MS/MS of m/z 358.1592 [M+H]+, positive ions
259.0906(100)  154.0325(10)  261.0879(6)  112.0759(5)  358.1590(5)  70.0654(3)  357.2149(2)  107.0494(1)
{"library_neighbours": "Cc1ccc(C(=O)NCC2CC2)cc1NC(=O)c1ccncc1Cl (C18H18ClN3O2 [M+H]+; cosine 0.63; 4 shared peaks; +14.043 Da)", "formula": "C19H23N3O2S", "groups": "amide, benzene ring, thiazole", "smiles": "CCCc1ncc(C(=O)Nc2ccc(CN(C(C)=O)C3CC3)cc2)s1", "instrument": "Bruker timsTOF Pro 2", "collision_energy": "20 eV", "ccs": "182.5"}
